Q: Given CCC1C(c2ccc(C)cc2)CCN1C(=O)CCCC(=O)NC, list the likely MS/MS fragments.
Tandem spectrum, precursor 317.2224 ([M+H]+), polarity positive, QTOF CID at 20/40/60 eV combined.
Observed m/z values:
91.0544 (91, C7H7+), 98.0602 (83, C5H8NO+), 100.0760 (256, C5H10NO+), 105.0702 (285, C8H9+), 128.0704 (160, C6H10NO2+), 131.0859 (459, C10H11+), 173.1330 (121, C13H17+), 190.1595 (182, C13H20N+), 258.1853 (117, C17H24NO+), 286.1806 (999, C18H24NO2+), 317.2226 (148, C19H29N2O2+)
